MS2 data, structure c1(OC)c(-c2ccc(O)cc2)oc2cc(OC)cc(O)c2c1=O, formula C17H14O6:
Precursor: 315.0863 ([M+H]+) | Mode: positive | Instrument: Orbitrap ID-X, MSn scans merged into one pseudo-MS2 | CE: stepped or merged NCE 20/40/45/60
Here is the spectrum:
315.0877	999
300.0627	983
299.0549	377
284.0316	47
272.0679	200
271.0601	255
257.0443	231
256.0365	179
229.0496	77
150.0310	48
121.0283	297
65.0385	56
